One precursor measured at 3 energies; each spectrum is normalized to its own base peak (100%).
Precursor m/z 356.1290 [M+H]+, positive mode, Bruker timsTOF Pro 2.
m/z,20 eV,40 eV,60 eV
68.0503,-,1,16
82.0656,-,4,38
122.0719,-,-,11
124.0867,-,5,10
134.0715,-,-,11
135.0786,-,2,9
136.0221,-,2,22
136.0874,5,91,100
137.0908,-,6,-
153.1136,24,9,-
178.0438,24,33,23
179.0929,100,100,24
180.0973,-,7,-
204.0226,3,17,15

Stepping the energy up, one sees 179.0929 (C8H11N4O+) lose its lead to 136.0874 (C7H10N3+).
Formula	C16H17N7OS
Smiles	Cn1c(CNC(=O)Nc2nc(-c3cccnc3)cs2)nnc1C1CC1
